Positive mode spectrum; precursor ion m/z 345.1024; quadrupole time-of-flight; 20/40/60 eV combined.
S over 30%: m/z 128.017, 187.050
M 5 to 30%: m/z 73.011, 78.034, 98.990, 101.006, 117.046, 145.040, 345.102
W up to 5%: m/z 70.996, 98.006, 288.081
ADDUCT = [M+H]+
NEUTRAL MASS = 344.0943
FORMULA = C16H16N4O3S
PRECURSOR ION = C16H17N4O3S+
NAME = N-[(3-methoxy-1,2-thiazol-4-yl)methyl]-N,5-dimethyl-3-(pyridin-2-yl)-1,2-oxazole-4-carboxamide
SMILES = COc1nscc1CN(C)C(=O)c1c(-c2ccccn2)noc1C
